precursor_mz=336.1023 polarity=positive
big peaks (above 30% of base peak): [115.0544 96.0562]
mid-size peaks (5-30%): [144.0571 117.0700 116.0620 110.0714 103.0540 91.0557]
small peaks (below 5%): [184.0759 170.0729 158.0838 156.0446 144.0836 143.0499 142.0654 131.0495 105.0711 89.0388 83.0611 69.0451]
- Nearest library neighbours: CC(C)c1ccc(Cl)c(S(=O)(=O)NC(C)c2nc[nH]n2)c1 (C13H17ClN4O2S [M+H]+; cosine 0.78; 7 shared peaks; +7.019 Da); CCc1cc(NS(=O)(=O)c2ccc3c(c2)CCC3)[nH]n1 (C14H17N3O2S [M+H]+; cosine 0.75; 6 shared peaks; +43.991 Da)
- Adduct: [M+H]+
- What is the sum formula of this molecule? C15H17N3O4S
- Ion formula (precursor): C15H18N3O4S+
- Assign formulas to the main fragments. 116.0620 C9H8+, 115.0544 C9H7+, 96.0562 C4H6N3+
- Assigned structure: CCn1cc(NS(=O)(=O)c2cc(C(=O)O)cc3c2CCC3)cn1
- MS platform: Bruker timsTOF Pro 2
- Energy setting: 60 eV
